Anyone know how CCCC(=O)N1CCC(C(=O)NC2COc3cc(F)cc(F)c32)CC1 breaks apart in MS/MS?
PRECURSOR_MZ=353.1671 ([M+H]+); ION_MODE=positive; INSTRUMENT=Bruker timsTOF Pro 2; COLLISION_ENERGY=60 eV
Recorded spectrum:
| m/z | norm. int. | assignment |
| --- | --- | --- |
| 84.0813 | 0.19 | C5H10N+ |
| 94.0655 | 0.05 | C6H8N+ |
| 101.0200 | 0.04 | C5H3F2+ |
| 107.0297 | 0.02 | C7H4F+ |
| 112.0762 | 0.23 | C6H10NO+ |
| 127.0359 | 1.00 | C7H5F2+ |
| 155.0311 | 0.05 | C8H5F2O+ |
CCS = 182.7
